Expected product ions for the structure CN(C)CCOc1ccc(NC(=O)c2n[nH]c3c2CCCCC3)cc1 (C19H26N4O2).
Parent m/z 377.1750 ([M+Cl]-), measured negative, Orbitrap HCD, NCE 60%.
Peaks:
41.9980   0.27 [CNO-]
107.0370   0.22
269.1156   1.00
